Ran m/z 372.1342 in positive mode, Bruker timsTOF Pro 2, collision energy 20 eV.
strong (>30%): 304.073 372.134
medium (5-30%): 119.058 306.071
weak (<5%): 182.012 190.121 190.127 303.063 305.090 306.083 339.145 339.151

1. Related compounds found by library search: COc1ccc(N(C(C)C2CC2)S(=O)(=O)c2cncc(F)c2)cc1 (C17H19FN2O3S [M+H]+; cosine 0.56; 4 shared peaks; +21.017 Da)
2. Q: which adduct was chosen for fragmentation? [M+Na]+
3. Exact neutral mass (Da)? 349.1460
4. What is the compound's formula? C17H23N3O3S
5. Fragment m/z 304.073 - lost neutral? C5H8
6. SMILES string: COc1ccc(N(C(C)C2CC2)S(=O)(=O)c2cn(C)c(C)n2)cc1
